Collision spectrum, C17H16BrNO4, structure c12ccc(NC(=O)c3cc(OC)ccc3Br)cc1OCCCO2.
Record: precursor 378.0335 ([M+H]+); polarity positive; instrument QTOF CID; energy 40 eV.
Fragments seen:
Large [30-100%] at m/z 135.0449 [C8H7O2+]; 212.9554 [C8H6BrO2+].
Medium [5-30%] at m/z 107.0498 [C7H7O+]; 164.0712 [C9H10NO2+]; 184.9600 [C7H6BrO+]; 299.1156 [C17H17NO4+].
Small [0-5%] at m/z 77.0386 [C6H5+]; 78.0459 [C6H6+]; 136.0401 [C7H6NO2+]; 154.9503 [C6H4Br+]; 166.0630; 169.9374 [C6H3BrO+]; 378.0326 [C17H17BrNO4+].
Ion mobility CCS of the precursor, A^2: 179.3
